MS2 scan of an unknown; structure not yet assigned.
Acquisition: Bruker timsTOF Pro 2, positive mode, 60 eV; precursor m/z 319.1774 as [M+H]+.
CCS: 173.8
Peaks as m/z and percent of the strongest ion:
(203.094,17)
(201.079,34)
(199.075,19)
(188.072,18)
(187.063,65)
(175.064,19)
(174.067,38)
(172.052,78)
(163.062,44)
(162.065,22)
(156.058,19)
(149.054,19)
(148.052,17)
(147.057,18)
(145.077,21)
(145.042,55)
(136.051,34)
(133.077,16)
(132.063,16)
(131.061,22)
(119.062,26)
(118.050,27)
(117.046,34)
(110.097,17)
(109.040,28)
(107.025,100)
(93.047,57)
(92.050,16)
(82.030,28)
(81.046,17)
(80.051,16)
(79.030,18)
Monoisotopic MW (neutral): 318.1692. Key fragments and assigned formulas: 187.063 C9H7N4O+, 174.067 C9H8N3O+, 172.052 C9H6N3O+, 163.062 C7H7N4O+, 136.051 C6H6N3O+. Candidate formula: C16H22N4O3. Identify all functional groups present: ester, pyrrolidine, pyrimidine. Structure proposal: CCOC(=O)C1(C(C)C)CCN(c2ncnc3onc(C)c23)C1.
